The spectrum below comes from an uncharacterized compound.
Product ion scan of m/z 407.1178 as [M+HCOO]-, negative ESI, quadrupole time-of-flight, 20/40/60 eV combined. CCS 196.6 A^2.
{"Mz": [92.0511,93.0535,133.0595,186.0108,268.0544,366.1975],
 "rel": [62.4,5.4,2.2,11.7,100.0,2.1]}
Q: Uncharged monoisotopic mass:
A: 362.1197
Q: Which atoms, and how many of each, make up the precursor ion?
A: C20H21ClFN2O4-
Q: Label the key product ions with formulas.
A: 268.0544 C13H12ClFNO2-; 92.0511 C6H6N-
Q: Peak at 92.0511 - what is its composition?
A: C6H6N-
Q: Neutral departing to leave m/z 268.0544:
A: C7H9NO2
Q: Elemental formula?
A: C19H20ClFN2O2
Q: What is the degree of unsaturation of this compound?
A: 10
Q: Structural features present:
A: amide; alcohol; benzene ring; pyridine; piperidine; aryl fluoride; aryl chloride
Q: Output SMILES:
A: O=C(Cc1ccc(F)cc1Cl)N1CCC(O)(Cc2ccncc2)CC1
Q: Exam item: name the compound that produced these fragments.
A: 2-(2-chloro-4-fluorophenyl)-1-{4-hydroxy-4-[(pyridin-4-yl)methyl]piperidin-1-yl}ethan-1-one
